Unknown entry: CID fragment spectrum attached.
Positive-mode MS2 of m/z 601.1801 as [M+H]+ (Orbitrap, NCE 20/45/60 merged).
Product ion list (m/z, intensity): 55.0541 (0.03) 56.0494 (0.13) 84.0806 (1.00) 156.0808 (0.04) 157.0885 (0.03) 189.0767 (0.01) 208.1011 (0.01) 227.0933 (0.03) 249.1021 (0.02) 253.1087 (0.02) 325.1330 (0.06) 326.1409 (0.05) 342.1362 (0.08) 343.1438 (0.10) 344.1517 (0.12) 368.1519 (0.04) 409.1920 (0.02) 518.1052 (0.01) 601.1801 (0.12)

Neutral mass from [M+H]+: 601.1801 - 1.0073 = 600.1728 Da.
Candidates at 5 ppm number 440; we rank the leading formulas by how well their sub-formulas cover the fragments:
C30H34Cl2N4O3S -0.1 ppm, 100%
C28H36Cl2F2N4S2 +0.3 ppm, 100%
C29H28N8O3S2 +0.4 ppm, 100%
C31H29ClN6O3S +3.0 ppm, 100%
Equally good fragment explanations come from C31H29ClN6O3S and C29H28N8O3S2. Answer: C31H29ClN6O3S, with +3.0 ppm error and RDBE 20.
Reading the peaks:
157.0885 C11H11N+, loss of C20H19ClN5O3S
156.0808 C11H10N+, loss of C20H20ClN5O3S
84.0806 C5H10N+, loss of C26H20ClN5O3S; tetrahydropyridinium (piperidine type)
56.0494 C3H6N+, loss of C28H24ClN5O3S
Which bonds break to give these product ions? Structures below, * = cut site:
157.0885 *Nc1cccc2c(*)c(C)ccc12
156.0808 *Nc1cccc2c(*)c(C)ccc12
84.0806 *C1CCCNC1
Answer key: Kira8 (C31H29ClN6O3S); SMILES Cc1ccc2c(NS(=O)(=O)c3ccccc3Cl)cccc2c1Oc1ncccc1-c1ccnc(NC2CCCNC2)n1
Record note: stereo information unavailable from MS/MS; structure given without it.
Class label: Diazines / Pyrimidines and pyrimidine derivatives
